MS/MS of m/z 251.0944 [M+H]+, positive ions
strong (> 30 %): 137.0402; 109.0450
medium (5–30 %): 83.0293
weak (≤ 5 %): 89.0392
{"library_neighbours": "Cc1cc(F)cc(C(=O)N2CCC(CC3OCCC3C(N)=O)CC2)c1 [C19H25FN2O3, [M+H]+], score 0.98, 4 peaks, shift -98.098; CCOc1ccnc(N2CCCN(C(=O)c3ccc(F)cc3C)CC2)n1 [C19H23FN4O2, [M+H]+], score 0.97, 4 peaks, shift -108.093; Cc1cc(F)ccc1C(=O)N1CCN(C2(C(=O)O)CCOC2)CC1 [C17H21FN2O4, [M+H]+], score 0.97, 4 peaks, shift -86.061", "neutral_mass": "250.0866", "candidate_formulas": "C10H18O5S (-1.5 ppm), C11H11FN4O2 (+2.1 ppm), C11H19FOS2 (+4.0 ppm), C11H14N4OS (-6.8 ppm), C5H13F3N4O4 (-7.1 ppm); 18 CHNOPSFCl formulas within 10 ppm", "formula": "C11H11FN4O2", "precursor_ion": "C11H12FN4O2+", "fragments": "137.0402 C8H6FO+; 109.0450 C7H6F+", "smiles": "COc1nc(NC(=O)c2cc(C)cc(F)c2)n[nH]1", "instrument": "Bruker timsTOF Pro 2", "collision_energy": "40 eV", "ccs": "154.0"}
